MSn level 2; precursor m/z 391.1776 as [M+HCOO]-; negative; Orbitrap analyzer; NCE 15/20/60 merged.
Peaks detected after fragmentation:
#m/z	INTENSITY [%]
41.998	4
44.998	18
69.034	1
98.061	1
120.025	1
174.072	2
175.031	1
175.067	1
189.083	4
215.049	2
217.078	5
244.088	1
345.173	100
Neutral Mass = 346.1805
Formula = C18H23FN4O2
Fragments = 345.173 C18H22FN4O2-; 189.083 C11H10FN2-; 41.998 CNO-
Smiles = CCCc1c(NC(=O)N2CCC(O)CC2)cnn1-c1cccc(F)c1
